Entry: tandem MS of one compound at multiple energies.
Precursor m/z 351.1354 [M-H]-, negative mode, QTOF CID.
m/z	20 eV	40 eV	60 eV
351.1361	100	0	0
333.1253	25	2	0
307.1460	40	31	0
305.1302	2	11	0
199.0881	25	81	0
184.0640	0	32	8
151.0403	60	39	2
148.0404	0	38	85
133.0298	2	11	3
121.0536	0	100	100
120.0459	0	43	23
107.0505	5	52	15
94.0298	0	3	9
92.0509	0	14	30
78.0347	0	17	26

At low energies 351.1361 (C20H19N2O4-) dominates the spectrum; 121.0536 (C7H7NO-) does so at high energies.
1. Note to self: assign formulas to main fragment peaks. 333.1253 C20H17N2O3-; 307.1460 C19H19N2O2-; 305.1302 C19H17N2O2-; 199.0881 C12H11N2O-; 184.0640 C11H8N2O-; 151.0403 C8H7O3-; 148.0404 C8H6NO2-; 133.0298 C8H5O2-
2. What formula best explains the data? C20H20N2O4
3. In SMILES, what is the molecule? Cc1cc(NC(=O)C2CC=CCC2C(=O)O)ccc1Oc1cccnc1
